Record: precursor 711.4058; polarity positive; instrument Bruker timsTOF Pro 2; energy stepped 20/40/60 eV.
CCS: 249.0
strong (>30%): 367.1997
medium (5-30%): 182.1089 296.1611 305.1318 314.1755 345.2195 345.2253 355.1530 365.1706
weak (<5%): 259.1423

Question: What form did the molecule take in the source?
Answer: [2M+Na]+
Question: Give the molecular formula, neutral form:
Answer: C20H28N2O3
Question: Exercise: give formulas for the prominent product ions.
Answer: 367.1997 C20H28N2NaO3+, 314.1755 C19H24NO3+, 259.1423 C13H20N2NaO2+
Question: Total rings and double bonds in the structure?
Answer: 8
Question: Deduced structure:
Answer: O=C(NCc1cccc(COC2CCCC2)c1)NC1CC2CCC1O2
Question: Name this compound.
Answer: 1-({3-[(cyclopentyloxy)methyl]phenyl}methyl)-3-{7-oxabicyclo[2.2.1]heptan-2-yl}urea
